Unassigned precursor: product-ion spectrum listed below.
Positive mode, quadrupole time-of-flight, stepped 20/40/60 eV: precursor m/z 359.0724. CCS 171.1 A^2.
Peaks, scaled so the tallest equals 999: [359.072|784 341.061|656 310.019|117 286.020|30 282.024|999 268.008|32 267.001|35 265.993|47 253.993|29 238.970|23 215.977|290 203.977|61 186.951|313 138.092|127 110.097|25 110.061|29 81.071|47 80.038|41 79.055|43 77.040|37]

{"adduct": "[M+H]+", "formula": "C13H19BrN4O3", "smiles": "CNC(=O)CC1(O)CCCN(c2ncc(Br)c(OC)n2)C1"}
